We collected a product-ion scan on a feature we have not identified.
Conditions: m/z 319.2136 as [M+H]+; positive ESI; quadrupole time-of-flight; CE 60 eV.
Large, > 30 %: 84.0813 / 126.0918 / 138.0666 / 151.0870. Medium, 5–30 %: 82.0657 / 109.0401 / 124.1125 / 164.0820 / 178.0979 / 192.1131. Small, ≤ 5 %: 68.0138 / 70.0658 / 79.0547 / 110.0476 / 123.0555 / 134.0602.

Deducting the [M+H]+ adduct from the precursor gives 319.2136 - 1.0073 = 318.2063 Da.
Exam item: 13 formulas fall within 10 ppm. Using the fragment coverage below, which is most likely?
C17H26N4O2 +2.3 ppm, 100%
C12H27ClN8 +5.0 ppm, 82%
C10H23FN10O +7.2 ppm, 86%
Formula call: C17H26N4O2 | +2.3 ppm | RDBE 7
So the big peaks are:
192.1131 C10H14N3O+, loss of C7H13NO
151.0870 C8H11N2O+, loss of C9H16N2O
138.0666 C6H8N3O+, loss of C11H19NO
126.0918 C7H12NO+, loss of C10H15N3O
84.0813 C5H10N+, loss of C12H17N3O2
Pieces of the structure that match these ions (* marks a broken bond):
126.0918 *C(*)CN(C(C)=O)C1CC1
84.0813 *CC1CCCN1*
Identified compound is N-cyclopropyl-N-{[1-(6-ethoxy-2-methylpyrimidin-4-yl)pyrrolidin-2-yl]methyl}acetamide; C17H26N4O2; CCOc1cc(N2CCCC2CN(C(C)=O)C2CC2)nc(C)n1
The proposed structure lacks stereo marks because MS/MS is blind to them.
